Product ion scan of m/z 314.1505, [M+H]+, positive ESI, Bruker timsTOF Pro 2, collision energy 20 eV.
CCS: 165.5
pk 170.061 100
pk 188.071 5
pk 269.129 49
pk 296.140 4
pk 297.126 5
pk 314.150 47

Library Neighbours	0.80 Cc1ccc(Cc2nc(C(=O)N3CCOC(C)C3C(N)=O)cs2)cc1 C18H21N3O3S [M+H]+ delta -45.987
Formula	C17H19N3O3
Fragments	297.126 C17H17N2O3+, 296.140 C17H18N3O2+, 269.129 C16H17N2O2+, 170.061 C11H8NO+
Rdbe	10
Smiles	COC1CC(C(N)=O)N(C(=O)c2cccc3ccc(C)nc23)C1
